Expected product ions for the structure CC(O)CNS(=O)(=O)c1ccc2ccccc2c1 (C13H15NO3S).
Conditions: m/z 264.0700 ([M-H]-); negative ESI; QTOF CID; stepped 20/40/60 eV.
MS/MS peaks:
79.9823[4]
127.0553[29]
142.0666[54]
143.0501[21]
191.0173[30]
206.0282[85]
262.0545[6]
264.0704[100]
Collision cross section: 161.2
